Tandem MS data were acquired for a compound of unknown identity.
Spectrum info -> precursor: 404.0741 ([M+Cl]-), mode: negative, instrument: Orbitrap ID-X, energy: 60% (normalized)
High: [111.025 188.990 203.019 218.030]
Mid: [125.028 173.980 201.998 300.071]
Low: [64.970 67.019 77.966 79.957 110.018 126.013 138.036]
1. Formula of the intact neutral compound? C17H20FNO5S
2. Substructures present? alcohol, sulfonamide, benzene ring, furan, aryl fluoride
3. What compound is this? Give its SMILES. o1cccc1C(O)(CNS(=O)(=O)c1ccc(OCC)c(F)c1)C1CC1
